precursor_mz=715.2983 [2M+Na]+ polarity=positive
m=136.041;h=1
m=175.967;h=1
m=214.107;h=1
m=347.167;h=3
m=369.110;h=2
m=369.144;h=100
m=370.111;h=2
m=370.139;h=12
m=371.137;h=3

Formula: C19H18N6O
Smiles: Cc1ccc(Cc2nc(-c3ccc(-n4nc(C)cc4C)nc3)no2)cn1
Name: 2-(3,5-dimethyl-1H-pyrazol-1-yl)-5-{5-[(6-methylpyridin-3-yl)methyl]-1,2,4-oxadiazol-3-yl}pyridine
Instrument: Bruker timsTOF Pro 2
Collision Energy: 20/40/60 eV combined
Ccs: 260.3
